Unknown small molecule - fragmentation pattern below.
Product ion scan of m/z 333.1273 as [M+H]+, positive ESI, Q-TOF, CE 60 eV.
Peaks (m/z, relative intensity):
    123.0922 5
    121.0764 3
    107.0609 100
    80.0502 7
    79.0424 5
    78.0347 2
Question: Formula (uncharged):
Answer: C17H20N2O3S
Question: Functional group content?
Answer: sulfonamide; benzene ring; pyridine
Question: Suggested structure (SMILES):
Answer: CCN(c1cccnc1)S(=O)(=O)c1cccc2c1OC(C)(C)C2
